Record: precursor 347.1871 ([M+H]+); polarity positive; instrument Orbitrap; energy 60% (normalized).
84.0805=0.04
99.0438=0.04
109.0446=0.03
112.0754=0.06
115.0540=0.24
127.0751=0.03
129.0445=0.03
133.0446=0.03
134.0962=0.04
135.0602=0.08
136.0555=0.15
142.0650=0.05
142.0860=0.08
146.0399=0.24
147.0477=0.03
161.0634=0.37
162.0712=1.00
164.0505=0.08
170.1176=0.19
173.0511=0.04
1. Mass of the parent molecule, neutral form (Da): 346.1805
2. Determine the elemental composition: C18H23FN4O2
3. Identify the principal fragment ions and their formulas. 170.1176 C9H16NO2+, 142.0860 C7H12NO2+, 112.0754 C6H10NO+, 99.0438 C5H7O2+, 84.0805 C5H10N+
4. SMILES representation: CCOC(=O)C1CCN(Cc2nnn(-c3ccc(F)cc3)c2C)CC1
5. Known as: ETHYL 1-{[1-(4-FLUOROPHENYL)-5-METHYL-1H-1,2,3-TRIAZOL-4-YL]METHYL}PIPERIDINE-4-CARBOXYLATE
